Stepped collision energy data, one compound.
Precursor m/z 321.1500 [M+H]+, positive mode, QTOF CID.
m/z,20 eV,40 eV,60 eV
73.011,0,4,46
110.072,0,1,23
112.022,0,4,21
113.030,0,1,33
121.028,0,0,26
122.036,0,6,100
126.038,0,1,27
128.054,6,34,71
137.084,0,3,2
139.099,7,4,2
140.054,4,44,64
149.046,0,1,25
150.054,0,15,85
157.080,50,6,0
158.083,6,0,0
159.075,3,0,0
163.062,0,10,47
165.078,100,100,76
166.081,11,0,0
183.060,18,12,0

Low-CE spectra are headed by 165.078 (C7H9N4O+); high-CE spectra are headed by 122.036 (C5H4N3O+).
fragments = 183.060 C8H11N2OS+, 165.078 C7H9N4O+, 163.062 C7H7N4O+, 157.080 C7H13N2S+, 150.054 C6H6N4O+, 149.046 C6H5N4O+, 140.054 C7H10NS+, 128.054 C6H10NS+
formula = C14H20N6OS
smiles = Cc1cnc(C(C)CNC(=O)Nc2cnc(N(C)C)nc2)s1
